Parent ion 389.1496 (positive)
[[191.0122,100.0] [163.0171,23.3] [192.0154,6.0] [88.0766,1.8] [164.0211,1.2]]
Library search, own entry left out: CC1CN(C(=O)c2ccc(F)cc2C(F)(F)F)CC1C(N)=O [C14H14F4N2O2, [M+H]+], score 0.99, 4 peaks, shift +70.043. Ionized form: [M+H]+. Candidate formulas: C15H24N4O6S (+1.7 ppm), C18H20F4N2O3 (+3.4 ppm), C15H31Cl2N2O3P (-6.7 ppm), C15H29FO6S2 (+8.7 ppm), C20H30ClFS2 (-9.9 ppm); 124 CHNOPSFCl formulas within 10 ppm. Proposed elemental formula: C18H20F4N2O3. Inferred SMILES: FC(F)(F)c1ccc(F)c(C(=O)N2CCCC(C(=O)N3CCOCC3)C2)c1. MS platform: Bruker timsTOF Pro 2. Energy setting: 60 eV. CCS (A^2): 186.8.
